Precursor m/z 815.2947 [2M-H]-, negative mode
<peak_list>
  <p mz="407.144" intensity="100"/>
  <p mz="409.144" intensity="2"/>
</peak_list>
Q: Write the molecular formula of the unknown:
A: C23H24N2O3S
Q: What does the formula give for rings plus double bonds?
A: 13
Q: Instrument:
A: Bruker timsTOF Pro 2
Q: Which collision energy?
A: 40 eV
Q: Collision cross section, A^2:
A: 276.9
